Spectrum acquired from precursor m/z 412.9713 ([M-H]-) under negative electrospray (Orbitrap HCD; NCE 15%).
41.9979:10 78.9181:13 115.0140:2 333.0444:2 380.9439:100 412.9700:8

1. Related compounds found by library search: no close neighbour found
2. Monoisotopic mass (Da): 413.9798
3. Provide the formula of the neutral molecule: C14H12BrFN4O3S
4. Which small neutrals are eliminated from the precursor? CH4O (methanol) to 380.9439
5. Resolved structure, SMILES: c1cc(CSc2ncc(Br)c(C(=O)NNC(=O)OC)n2)ccc1F
